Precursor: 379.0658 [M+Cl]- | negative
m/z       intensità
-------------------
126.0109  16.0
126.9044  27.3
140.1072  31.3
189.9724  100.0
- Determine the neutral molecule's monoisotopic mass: 344.0961
- State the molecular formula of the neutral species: C15H21ClN2O3S
- Calculate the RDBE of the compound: 6
- Detected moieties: amide; sulfonamide; benzene ring; piperidine; aryl chloride
- Best-matching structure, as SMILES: CC1CCN(C(=O)CCNS(=O)(=O)c2ccc(Cl)cc2)CC1
- MS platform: Orbitrap ID-X
- CE: NCE 60
